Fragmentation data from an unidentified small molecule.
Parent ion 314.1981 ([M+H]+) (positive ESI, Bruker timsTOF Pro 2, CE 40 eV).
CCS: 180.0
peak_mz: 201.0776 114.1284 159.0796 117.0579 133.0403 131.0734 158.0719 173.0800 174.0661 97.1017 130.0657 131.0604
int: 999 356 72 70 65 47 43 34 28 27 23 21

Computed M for [M+H]+: 314.1981 - 1.0073 = 313.1908
17 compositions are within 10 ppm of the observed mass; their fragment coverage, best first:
C17H23N5O +1.8 ppm, 98%
C12H23F4N5 +6.0 ppm, 90%
C9H25ClFN9 +0.9 ppm, 81%
C17H23N5O is favoured by the fragmentation data (+1.8 ppm; RDBE 9).
Fragment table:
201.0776 C10H9N4O+, loss of C7H15N
158.0719 C9H8N3+, loss of C8H16N2O
133.0403 C7H5N2O+, loss of C10H19N3
114.1284 C7H16N+, loss of C10H8N4O
Identified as CCC1CCCN(C(=O)NCc2ccnc(-n3cccn3)c2)C1 (molecular formula C17H23N5O).
